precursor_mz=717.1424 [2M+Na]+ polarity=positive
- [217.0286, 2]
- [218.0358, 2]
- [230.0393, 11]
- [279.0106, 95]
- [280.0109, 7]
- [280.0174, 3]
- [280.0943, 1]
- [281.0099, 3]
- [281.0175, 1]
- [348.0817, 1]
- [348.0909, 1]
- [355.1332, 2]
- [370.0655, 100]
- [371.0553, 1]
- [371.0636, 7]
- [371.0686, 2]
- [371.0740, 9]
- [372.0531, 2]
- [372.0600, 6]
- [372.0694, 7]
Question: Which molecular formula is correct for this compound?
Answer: C16H17N3O2S2
Question: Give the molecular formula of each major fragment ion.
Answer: 370.0655 C16H17N3NaO2S2+
Question: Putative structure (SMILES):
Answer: O=C(Cc1cn2ccsc2n1)NCCS(=O)Cc1ccccc1
Question: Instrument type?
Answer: Bruker timsTOF Pro 2
Question: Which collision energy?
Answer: 40 eV
Question: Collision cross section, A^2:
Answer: 264.6
